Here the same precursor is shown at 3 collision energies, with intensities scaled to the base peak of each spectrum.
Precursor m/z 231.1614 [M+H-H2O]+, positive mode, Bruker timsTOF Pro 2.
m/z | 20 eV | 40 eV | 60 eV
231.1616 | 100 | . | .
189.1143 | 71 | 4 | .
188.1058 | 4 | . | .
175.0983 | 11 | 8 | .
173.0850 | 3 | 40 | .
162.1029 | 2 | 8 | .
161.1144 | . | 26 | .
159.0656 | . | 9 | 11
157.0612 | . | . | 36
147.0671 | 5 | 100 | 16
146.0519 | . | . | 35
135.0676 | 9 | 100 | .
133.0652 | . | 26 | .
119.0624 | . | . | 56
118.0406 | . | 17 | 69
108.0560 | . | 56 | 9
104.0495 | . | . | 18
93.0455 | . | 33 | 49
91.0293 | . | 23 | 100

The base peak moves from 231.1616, C13H19N4+, at the lowest energy to 91.0293, C5H3N2+, at the highest.
Which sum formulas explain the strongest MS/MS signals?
189.1143 C10H13N4+, 175.0983 C9H11N4+, 173.0850 C9H9N4+, 159.0656 C8H7N4+, 147.0671 C7H7N4+, 135.0676 C6H7N4+, 118.0406 C6H4N3+, 93.0455 C5H5N2+
Predicted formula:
C13H20N4O
Structure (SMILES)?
CCCN(CC(C)(C)O)c1nc(C)cc(C#N)n1
